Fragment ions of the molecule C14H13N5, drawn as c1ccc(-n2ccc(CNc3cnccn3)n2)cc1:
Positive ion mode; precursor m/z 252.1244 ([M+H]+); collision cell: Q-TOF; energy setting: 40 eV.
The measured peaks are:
Low: 104.0516 | Mid: 156.0688 [C10H8N2+] / 117.0578 / 116.0502 / 103.0550 / 77.0394 [C6H5+] | High: 157.0766 [C10H9N2+] / 130.0657
